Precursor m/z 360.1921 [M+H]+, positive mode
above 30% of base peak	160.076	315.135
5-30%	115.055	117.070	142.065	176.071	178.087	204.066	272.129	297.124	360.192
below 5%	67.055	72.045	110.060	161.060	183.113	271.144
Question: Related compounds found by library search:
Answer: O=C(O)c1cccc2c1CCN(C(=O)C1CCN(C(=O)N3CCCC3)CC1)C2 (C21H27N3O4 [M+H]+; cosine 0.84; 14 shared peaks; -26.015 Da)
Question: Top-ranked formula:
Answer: C19H25N3O4
Question: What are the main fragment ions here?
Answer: 315.135 C17H19N2O4+, 272.129 C16H18NO3+, 204.066 C11H10NO3+, 178.087 C10H12NO2+, 160.076 C10H10NO+, 142.065 C10H8N+, 117.070 C9H9+, 115.055 C9H7+
Question: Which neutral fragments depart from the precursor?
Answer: C2H7N (dimethylamine or ethylamine) to 315.135
Question: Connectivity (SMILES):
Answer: CN(C)C(=O)N1CCC(C(=O)N2CCc3cccc(C(=O)O)c3C2)CC1
Question: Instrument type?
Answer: Bruker timsTOF Pro 2
Question: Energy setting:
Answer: 20/40/60 eV combined
Question: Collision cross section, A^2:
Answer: 185.4
